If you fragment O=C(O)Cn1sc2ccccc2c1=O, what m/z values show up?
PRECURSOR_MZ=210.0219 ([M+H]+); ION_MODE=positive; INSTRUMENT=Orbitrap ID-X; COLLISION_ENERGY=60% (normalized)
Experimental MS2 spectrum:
above 30% of base peak: 135.9976
5-30%: 108.0026 137.0054 109.0104 164.0165
